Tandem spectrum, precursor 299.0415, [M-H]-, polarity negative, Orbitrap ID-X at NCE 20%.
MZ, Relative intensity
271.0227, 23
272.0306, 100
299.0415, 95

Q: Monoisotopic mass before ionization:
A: 300.0488
Q: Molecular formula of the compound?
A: C16H13ClN2S
Q: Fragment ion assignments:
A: 272.0306 C15H11ClNS-, 271.0227 C15H10ClNS-
Q: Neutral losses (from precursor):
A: CHN (hydrogen cyanide) to 272.0306
Q: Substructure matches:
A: aniline nitrogen, benzene ring, aryl chloride
Q: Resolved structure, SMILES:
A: Cc1ccccc1C1=NCC(=S)Nc2ccc(Cl)cc21
